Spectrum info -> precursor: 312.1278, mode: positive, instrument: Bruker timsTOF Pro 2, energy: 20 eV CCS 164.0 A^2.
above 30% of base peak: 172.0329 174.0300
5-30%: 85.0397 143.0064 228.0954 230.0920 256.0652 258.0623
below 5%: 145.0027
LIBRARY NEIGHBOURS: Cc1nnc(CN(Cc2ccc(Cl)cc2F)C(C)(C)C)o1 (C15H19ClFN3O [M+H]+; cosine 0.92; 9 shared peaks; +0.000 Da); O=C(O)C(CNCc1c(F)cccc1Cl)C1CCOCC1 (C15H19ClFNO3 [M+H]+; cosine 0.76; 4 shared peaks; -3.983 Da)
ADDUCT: [M+H]+
FORMULA: C15H19ClFN3O
GROUPS: tertiary amine, benzene ring, aryl fluoride, aryl chloride
NAME: tert-butyl[(2-chloro-5-fluorophenyl)methyl][(5-methyl-1,3,4-oxadiazol-2-yl)methyl]amine
SMILES: Fc1ccc(Cl)c(CN(Cc2nnc(C)o2)C(C)(C)C)c1
